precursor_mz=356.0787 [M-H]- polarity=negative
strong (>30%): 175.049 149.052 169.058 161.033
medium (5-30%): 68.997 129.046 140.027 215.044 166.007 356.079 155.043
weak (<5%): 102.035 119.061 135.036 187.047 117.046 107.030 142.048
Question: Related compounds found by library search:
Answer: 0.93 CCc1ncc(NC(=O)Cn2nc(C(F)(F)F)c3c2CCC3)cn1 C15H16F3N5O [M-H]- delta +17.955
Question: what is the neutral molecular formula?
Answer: C16H15ClF3N3O
Question: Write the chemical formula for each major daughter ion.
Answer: 175.049 C7H6F3N2-, 169.058 C8H7F2N2-, 161.033 C6H4F3N2-, 149.052 C8H6FN2-, 68.997 CF3-
Question: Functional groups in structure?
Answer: amide, benzene ring, pyrazole, trifluoromethyl, aryl chloride
Question: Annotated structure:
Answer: c1(NC(=O)Cn2nc(C(F)(F)F)c3c2CCC3)cc(Cl)ccc1C
Question: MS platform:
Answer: Bruker timsTOF Pro 2
Question: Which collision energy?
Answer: 40 eV
Question: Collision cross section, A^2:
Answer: 180.1
